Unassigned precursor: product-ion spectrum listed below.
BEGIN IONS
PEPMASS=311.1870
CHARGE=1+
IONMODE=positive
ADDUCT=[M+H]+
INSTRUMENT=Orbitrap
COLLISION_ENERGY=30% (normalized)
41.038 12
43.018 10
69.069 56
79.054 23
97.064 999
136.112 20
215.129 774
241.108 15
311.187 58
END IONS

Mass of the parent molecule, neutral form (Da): 310.1794
Elemental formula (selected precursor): C18H23N4O+
Annotate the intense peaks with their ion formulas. 215.129 C12H15N4+, 97.064 C6H9O+, 69.069 C5H9+
Determine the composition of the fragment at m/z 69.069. C5H9+
Which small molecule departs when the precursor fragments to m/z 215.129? C6H8O
What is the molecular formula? C18H22N4O
double_bond_equivalents: 10
Groups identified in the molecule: amide; aniline nitrogen; nitrile; pyridine; pyrrolidine
Can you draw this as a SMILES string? CC1(C)CC1C(=O)N1CC2CN(c3ccc(C#N)cn3)CC2C1
